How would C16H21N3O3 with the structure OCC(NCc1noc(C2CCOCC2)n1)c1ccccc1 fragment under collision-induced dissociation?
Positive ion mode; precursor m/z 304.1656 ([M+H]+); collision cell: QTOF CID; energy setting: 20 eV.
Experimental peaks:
79.0541 (0.049)
93.0700 (0.021)
103.0543 (0.229)
121.0653 (1.000)
150.0914 (0.105)
184.1089 (0.931)
304.1661 (0.126)
